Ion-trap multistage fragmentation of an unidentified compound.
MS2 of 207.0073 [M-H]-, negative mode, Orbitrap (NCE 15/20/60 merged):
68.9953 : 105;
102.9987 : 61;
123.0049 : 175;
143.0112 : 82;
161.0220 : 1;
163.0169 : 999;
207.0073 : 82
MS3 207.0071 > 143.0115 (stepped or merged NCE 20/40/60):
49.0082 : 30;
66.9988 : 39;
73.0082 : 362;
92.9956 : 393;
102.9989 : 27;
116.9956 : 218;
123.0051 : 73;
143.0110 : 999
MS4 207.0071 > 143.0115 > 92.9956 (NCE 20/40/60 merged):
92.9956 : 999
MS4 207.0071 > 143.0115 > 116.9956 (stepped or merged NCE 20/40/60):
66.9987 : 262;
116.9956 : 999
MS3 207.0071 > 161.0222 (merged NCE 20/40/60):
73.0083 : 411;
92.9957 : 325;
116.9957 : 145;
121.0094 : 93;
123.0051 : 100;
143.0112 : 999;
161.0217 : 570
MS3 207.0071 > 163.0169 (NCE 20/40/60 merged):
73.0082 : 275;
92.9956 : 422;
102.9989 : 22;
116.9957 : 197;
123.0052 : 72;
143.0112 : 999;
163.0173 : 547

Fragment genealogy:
C8H3F4O2- -(CHFO2)-> C7H2F3- -(C4H2)-> C3F3-
C8H3F4O2- -(CHFO2)-> C7H2F3- -(C2H2)-> C5F3-
C8H3F4O2- -(CO2)-> C7H3F4-
formula	C8H4F4O2
smiles	O=C(O)c1ccc(F)cc1C(F)(F)F
